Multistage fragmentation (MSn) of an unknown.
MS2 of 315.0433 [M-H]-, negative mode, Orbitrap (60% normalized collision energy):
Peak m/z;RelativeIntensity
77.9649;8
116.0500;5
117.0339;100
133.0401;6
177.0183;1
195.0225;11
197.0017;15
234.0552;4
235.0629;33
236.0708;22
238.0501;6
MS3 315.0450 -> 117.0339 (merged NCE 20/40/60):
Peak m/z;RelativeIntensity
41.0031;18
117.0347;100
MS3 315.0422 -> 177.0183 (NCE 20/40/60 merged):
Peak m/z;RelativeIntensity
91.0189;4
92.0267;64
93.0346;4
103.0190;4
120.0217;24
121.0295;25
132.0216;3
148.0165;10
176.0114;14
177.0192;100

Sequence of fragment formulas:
C15H11N2O4S- -(C7H6N2O3S)-> C8H5O-
Question: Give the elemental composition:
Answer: C15H12N2O4S
Question: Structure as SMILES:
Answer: c1cc(S(N)(=O)=O)ccc1Nc1cc(=O)oc2ccccc12
